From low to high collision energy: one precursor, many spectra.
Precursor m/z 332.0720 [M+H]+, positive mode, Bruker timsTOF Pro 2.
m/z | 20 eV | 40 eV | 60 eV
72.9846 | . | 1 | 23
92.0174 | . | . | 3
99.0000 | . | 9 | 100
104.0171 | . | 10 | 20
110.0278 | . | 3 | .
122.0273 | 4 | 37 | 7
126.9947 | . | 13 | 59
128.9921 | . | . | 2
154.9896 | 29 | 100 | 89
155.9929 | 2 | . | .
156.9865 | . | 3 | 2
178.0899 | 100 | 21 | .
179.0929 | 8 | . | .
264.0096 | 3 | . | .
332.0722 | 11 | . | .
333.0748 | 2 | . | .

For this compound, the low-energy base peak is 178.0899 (C7H16NO2S+) and the high-energy base peak is 99.0000 (C5H4Cl+).
Question: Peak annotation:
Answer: 178.0899 C7H16NO2S+, 154.9896 C7H4ClO2+, 126.9947 C6H4ClO+, 122.0273 C3H8NO2S+, 104.0171 C3H6NOS+, 99.0000 C5H4Cl+
Question: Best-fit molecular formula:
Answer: C14H18ClNO4S
Question: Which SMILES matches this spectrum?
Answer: CC1(C)CCN(C(=O)c2cc(Cl)ccc2O)CCS1(=O)=O
Question: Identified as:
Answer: 4-(5-chloro-2-hydroxybenzoyl)-7,7-dimethyl-1lambda6,4-thiazepane-1,1-dione
